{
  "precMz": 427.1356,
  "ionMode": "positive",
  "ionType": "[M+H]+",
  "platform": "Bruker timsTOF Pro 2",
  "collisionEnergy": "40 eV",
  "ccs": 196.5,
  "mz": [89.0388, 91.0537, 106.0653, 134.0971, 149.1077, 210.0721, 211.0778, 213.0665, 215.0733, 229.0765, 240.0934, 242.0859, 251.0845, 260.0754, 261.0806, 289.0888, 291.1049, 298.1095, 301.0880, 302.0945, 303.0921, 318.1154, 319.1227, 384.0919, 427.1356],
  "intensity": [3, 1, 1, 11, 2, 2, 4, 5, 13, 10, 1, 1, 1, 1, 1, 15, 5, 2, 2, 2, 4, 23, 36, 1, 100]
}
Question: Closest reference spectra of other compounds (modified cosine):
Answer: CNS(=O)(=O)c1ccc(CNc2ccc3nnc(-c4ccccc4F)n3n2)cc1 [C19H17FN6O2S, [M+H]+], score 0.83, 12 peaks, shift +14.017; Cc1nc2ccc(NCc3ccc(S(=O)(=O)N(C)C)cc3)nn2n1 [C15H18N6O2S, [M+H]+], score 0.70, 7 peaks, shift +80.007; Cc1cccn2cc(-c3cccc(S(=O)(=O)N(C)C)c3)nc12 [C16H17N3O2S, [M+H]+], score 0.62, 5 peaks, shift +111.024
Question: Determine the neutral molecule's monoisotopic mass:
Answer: 426.1274
Question: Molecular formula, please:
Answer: C20H19FN6O2S
Question: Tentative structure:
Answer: CCNS(=O)(=O)c1ccc(CNc2ccc3nnc(-c4cccc(F)c4)n3n2)cc1
